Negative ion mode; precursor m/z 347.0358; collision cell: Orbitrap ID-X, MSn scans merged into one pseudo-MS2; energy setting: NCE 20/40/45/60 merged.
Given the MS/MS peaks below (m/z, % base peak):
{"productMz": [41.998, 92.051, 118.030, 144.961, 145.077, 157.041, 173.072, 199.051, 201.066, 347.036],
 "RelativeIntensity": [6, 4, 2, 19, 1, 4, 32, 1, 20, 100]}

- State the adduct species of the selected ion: [M-H]-
- Formula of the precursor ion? C17H13Cl2N2O2-
- Which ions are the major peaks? 201.066 C11H9N2O2-, 173.072 C10H9N2O-, 144.961 C6H3Cl2-, 92.051 C6H6N-, 41.998 CNO-
- Annotate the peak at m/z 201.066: C11H9N2O2-
- Which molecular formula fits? C17H14Cl2N2O2
- Equivalents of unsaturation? 11
- Deduced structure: O=C(Nc1ccc(N2CCCC2=O)cc1)c1ccc(Cl)c(Cl)c1
